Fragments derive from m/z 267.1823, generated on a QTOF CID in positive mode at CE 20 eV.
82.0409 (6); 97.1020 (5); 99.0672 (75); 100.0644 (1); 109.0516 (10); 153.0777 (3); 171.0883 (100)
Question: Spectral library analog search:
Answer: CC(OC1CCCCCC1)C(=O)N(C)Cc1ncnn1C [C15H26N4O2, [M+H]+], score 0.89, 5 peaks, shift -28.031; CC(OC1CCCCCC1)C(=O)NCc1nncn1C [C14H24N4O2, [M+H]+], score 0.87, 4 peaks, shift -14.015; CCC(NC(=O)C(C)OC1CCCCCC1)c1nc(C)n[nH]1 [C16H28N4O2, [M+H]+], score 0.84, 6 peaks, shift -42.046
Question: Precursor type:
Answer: [M+H]+
Question: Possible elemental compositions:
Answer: C13H22N4O2 (+2.8 ppm), C11H27N2O3P (-3.4 ppm), C10H26N4O2S (-9.9 ppm); 7 CHNOPSFCl formulas within 10 ppm
Question: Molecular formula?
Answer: C13H22N4O2
Question: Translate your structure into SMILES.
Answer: C1CCCCCC1OC(C)C(=O)NCc1nnc[nH]1
